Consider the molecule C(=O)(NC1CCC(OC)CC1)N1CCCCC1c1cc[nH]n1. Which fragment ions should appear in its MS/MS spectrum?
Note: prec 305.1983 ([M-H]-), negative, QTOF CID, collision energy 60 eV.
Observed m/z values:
mz,intensity,formula
67.0304,25,C3H3N2-
92.0263,4,C4H2N3-
93.0458,13,C5H5N2-
106.0537,8,C6H6N2-
120.0556,4,C6H6N3-
121.0769,2,C7H9N2-
148.0880,36,C8H10N3-
150.1036,100,C8H12N3-
Ion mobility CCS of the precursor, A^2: 177.1
